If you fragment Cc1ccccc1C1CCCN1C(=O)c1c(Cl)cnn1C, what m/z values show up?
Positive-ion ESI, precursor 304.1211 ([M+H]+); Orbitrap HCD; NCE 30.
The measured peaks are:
strong (>30%): 143.0006 [C5H4ClN2O+] 145.1011 [C11H13+]
medium (5-30%): 172.0274 [C6H7ClN3O+] 212.0589 [C9H11ClN3O+] 304.1221 [C16H19ClN3O+]
weak (<5%): 105.0696 [C8H9+] 117.0696 [C9H9+] 119.0490
